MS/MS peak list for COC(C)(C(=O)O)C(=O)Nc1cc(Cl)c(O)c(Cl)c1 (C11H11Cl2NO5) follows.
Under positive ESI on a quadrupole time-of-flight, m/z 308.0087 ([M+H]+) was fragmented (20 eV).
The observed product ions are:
> 30 %: 262.003	229.978 | 5–30 %: 234.009	103.040 | ≤ 5 %: 201.983	187.967	85.029
CCS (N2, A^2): 167.8
